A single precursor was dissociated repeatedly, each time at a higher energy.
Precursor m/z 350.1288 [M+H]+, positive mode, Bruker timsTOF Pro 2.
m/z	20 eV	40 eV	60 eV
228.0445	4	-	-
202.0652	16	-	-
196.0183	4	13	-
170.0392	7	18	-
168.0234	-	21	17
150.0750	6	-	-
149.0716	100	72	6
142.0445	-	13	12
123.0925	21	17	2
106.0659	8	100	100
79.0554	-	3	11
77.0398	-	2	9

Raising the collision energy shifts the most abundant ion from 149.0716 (C8H9N2O+) to 106.0659 (C7H8N+).
Q: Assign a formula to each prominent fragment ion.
170.0392 C6H8N3OS+; 168.0234 C6H6N3OS+; 149.0716 C8H9N2O+; 142.0445 C5H8N3S+; 123.0925 C7H11N2+; 106.0659 C7H8N+
What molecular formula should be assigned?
C15H19N5O3S
What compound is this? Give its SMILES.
COC(=O)CCCc1nnc(NC(=O)NCc2ncccc2C)s1
